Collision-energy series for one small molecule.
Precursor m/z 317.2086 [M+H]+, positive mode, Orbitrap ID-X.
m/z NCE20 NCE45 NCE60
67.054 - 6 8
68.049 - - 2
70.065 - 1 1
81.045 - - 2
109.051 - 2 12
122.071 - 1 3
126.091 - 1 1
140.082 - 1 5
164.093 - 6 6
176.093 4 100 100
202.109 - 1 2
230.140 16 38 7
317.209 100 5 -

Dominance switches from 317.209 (C16H25N6O+) to 176.093 (C8H10N5+) across the collision energy range.
FRAGMENTS: 230.140 C12H16N5+, 176.093 C8H10N5+
FORMULA: C16H24N6O
SMILES: Cc1nc2ncnn2c(N2CCC(N3CCC(O)C3)CC2)c1C
